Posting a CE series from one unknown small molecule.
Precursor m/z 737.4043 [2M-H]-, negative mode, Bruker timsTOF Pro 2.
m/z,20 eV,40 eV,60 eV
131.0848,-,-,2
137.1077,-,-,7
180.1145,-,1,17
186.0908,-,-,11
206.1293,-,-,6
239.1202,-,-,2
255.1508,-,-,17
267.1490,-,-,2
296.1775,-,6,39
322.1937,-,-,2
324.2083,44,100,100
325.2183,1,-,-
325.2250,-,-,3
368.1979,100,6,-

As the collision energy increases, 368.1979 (C21H26N3O3-) gives way to 324.2083 (C20H26N3O-) as the dominant ion.
Fragments	368.1979 C21H26N3O3-; 324.2083 C20H26N3O-; 296.1775 C18H22N3O-; 186.0908 C12H12NO-; 180.1145 C9H14N3O-
Formula	C21H27N3O3
Smiles	CCn1cc(C(=O)N2CCC(C(=O)O)(c3ccccc3)CC2)c(C(C)C)n1
